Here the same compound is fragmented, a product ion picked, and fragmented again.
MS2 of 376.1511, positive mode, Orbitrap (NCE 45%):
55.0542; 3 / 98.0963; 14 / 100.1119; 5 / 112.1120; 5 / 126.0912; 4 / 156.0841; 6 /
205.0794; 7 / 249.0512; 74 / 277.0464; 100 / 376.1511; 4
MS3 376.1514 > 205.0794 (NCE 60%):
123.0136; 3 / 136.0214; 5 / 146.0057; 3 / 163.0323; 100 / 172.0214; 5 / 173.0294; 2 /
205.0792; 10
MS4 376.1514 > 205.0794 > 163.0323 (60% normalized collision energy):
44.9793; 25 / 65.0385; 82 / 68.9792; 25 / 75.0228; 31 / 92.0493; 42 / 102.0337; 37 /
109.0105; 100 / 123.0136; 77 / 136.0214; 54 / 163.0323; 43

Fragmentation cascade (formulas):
C19H26N3OS2+ -(C8H13NOS)-> C11H13N2S+ -(C3H6)-> C8H7N2S+
{"adduct": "[M+H]+", "formula": "C19H25N3OS2", "smiles": "CC1CCN(C(=O)CSc2ncnc3sc4c(c23)CCC(C)C4)CC1"}
